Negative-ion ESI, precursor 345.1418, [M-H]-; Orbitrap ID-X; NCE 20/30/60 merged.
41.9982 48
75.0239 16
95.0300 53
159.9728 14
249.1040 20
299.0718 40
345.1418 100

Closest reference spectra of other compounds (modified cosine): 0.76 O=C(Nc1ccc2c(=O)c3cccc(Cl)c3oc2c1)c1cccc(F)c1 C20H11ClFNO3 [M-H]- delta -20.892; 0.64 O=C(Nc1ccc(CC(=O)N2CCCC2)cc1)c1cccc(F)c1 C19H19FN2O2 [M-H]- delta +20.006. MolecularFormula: C19H20F2N2O2. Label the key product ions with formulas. 249.1040 C13H14FN2O2-, 95.0300 C6H4F-, 75.0239 C6H3-, 41.9982 CNO-. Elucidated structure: C(NC(=O)c1ccccc1F)C(C)(C)CNC(=O)c1ccccc1F.
